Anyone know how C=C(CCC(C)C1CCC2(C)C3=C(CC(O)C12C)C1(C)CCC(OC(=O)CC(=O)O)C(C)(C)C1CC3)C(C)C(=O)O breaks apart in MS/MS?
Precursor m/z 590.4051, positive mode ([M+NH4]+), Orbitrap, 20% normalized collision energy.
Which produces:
187.1484; 2.9 [C14H19+] / 215.1798; 3.6 [C16H23+] / 241.1937; 3.0 / 255.2116; 3.7 [C19H27+] / 337.2898; 3.6 [C25H37+] / 355.2634; 17.4 [C24H35O2+] / 451.3573; 100.0 [C31H47O2+] / 555.3690; 14.6 [C34H51O6+]
